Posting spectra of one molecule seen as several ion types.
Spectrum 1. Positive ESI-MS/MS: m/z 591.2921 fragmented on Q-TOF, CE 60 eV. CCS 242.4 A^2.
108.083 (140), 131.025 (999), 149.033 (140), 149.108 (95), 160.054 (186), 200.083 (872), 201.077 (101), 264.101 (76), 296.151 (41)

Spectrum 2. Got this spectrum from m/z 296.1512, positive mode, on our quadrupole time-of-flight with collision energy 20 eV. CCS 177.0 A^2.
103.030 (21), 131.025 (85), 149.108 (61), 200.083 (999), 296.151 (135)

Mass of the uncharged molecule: 295.1424 from 591.2921 as [2M+H]+, 295.1439 from 296.1512 as [M+H]+.
Q: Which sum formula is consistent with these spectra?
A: C16H17N5O
Q: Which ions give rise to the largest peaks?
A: from the [M+H]+ precursor, 200.083 C11H10N3O+, 149.108 C9H13N2+, 131.025 C7H3N2O+
Q: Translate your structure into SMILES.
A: Cc1n[nH]c(C)c1C1CCCN1C(=O)c1ccc(C#N)cn1
Q: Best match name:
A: 6-[2-(3,5-dimethyl-1H-pyrazol-4-yl)pyrrolidine-1-carbonyl]pyridine-3-carbonitrile
